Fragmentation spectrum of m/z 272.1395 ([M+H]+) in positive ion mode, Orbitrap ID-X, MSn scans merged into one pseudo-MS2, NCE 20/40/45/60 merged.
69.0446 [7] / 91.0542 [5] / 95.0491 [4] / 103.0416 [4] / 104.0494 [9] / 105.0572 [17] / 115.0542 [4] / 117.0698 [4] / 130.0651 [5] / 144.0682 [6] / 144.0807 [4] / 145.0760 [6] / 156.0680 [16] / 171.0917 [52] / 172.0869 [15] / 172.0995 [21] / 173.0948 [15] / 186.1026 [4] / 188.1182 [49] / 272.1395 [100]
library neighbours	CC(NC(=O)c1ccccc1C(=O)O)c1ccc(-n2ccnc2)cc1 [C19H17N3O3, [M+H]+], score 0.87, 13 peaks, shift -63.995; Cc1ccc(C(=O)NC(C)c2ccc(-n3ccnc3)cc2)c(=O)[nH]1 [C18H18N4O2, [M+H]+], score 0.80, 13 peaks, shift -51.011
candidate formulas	C7H19ClFN7O (-0.5 ppm), C15H17N3O2 (+0.5 ppm), C8H17N9S (-2.0 ppm), C10H20F3N3S (-2.9 ppm), C10H18ClN7 (+3.7 ppm); 9 CHNOPSFCl formulas within 5 ppm
formula	C15H17N3O2
fragments	188.1182 C11H14N3+; 172.0995 C11H12N2+; 172.0869 C10H10N3+; 171.0917 C11H11N2+; 156.0680 C10H8N2+
diagnostic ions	91.0542 = benzyl/tropylium
smiles	CC(NC(=O)C1(O)CC1)c1ccc(-n2ccnc2)cc1
